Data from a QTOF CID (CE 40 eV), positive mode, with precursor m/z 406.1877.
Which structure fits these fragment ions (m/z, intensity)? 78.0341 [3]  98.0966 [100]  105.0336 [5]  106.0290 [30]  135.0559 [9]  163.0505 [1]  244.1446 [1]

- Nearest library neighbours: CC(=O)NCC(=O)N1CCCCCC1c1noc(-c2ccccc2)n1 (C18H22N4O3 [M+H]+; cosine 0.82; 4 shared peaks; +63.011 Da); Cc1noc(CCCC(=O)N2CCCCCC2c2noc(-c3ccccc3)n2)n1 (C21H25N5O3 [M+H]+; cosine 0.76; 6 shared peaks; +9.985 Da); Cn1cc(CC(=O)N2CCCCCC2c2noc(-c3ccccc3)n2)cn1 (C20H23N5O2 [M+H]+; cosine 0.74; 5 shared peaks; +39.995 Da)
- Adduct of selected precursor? [M+H]+
- Neutral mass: 405.1801
- Based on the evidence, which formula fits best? C22H23N5O3
- Annotate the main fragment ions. 135.0559 C7H7N2O+; 106.0290 C6H4NO+; 105.0336 C7H5O+; 98.0966 C6H12N+
- What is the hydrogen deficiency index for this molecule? 14
- Functional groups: amide; benzene ring; pyridine
- Give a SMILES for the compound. O=C(NCC(=O)N1CCCCCC1c1noc(-c2ccccc2)n1)c1cccnc1
